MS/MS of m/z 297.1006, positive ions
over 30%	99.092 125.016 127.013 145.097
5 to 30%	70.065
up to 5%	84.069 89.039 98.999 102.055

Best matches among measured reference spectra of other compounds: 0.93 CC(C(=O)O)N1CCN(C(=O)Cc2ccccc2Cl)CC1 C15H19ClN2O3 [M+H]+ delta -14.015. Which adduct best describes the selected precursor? [M+H]+. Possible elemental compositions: C7H17ClN8OS (-0.4 ppm), C14H17ClN2O3 (+1.9 ppm), C10H15F3N4OS (+4.9 ppm), C9H14F6N2O2 (-8.9 ppm); 41 CHNOPSFCl formulas within 10 ppm. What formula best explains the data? C14H17ClN2O3. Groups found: carboxylic acid; amide; tertiary amine; benzene ring; piperazine; aryl chloride. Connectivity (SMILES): O=C(O)CN1CCN(C(=O)Cc2ccccc2Cl)CC1. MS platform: Bruker timsTOF Pro 2. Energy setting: 40 eV. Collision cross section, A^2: 168.3.
